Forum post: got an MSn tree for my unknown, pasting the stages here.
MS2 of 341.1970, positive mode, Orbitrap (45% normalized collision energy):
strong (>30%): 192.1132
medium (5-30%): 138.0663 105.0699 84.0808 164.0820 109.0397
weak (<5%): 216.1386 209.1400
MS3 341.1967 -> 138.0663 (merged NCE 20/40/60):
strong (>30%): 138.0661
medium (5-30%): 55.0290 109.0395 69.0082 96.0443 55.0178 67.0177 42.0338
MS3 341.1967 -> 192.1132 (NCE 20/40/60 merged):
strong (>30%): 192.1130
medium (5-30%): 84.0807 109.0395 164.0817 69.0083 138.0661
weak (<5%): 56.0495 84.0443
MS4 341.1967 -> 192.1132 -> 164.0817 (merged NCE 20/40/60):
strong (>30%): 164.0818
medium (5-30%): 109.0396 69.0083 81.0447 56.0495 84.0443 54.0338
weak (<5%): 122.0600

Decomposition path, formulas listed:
C19H25N4O2+ -(C13H17NO)-> C6H8N3O+
C19H25N4O2+ -(C9H11NO)-> C10H14N3O+ -(C2H4)-> C8H10N3O+
Adduct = [M+H]+
Formula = C19H24N4O2
Smiles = Cc1ccc(CC(=O)NC2CCCN(c3nc(C)cc(=O)[nH]3)C2)cc1
